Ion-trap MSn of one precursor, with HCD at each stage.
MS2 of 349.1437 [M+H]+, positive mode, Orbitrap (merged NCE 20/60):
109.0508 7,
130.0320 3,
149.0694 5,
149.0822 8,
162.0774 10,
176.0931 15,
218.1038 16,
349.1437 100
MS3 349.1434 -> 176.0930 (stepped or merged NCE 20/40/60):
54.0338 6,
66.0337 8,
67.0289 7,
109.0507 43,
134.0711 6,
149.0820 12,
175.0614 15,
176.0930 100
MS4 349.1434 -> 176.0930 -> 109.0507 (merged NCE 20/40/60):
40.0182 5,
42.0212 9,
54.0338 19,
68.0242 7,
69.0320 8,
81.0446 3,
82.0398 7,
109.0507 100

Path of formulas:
C15H21N6O2S+ -(C7H11NO2S)-> C8H10N5+
formula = C15H20N6O2S
smiles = Cc1cc(N2CCOC(C(=O)N3CCSCC3)C2)n2ncnc2n1
